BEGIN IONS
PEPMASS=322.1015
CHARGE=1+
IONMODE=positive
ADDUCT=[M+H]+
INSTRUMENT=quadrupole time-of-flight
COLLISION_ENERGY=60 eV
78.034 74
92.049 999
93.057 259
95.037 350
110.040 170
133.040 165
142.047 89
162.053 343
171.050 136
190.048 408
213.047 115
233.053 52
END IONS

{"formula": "C12H14F3N3O4", "smiles": "C(=O)(O)CCNC(=O)NCc1cccnc1OCC(F)(F)F"}
